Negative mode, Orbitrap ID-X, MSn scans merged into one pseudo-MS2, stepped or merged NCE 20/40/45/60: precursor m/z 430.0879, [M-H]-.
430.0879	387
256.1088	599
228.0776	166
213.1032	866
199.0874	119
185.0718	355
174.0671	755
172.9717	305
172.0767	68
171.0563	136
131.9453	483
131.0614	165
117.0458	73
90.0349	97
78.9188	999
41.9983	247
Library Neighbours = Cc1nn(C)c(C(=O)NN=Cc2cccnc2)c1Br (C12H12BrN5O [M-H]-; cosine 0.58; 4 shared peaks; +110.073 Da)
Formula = C19H22BrN5O2
Precursor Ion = C19H21BrN5O2-
Diagnostic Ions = 78.9188 = bromide; 41.9983 = cyanate
Rdbe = 11
Name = N-(3-{N-[(4-bromo-1,3-dimethyl-1H-pyrazol-5-yl)carbonyl]ethanehydrazonoyl}phenyl)cyclobutanecarboxamide
Smiles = CC(=NNC(=O)c1c(Br)c(C)nn1C)c1cccc(NC(=O)C2CCC2)c1
